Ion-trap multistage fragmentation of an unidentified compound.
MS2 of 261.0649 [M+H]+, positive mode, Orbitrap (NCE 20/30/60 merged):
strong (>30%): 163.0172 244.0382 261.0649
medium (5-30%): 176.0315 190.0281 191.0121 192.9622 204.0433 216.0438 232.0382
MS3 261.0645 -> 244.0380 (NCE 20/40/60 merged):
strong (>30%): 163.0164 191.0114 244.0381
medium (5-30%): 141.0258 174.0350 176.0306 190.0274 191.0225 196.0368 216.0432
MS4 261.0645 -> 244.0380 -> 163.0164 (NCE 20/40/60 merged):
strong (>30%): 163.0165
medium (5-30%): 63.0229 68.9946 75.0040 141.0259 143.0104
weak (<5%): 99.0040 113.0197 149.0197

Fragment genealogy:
C11H9F4N2O+ -(H3N)-> C11H6F4NO+ -(C4H3NO)-> C7H3F4+
Q: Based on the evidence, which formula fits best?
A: C11H8F4N2O
Q: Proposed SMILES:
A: NCc1cc(-c2ccc(F)c(C(F)(F)F)c2)no1
